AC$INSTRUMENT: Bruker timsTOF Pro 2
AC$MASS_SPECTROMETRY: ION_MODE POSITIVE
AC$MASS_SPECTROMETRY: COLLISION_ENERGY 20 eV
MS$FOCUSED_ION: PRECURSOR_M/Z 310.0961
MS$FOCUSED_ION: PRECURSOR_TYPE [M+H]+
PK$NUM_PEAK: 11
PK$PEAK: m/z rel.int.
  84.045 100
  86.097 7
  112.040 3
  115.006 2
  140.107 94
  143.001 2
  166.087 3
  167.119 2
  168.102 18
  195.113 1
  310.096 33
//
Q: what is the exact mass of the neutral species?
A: 309.0880
Q: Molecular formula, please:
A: C14H16ClN3O3
Q: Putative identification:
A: 4-[3-(5-chlorofuran-2-yl)-1,2,4-oxadiazol-5-yl]-1-(2-methylpropyl)pyrrolidin-2-one
Q: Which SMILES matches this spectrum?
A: CC(C)CN1CC(c2nc(-c3ccc(Cl)o3)no2)CC1=O
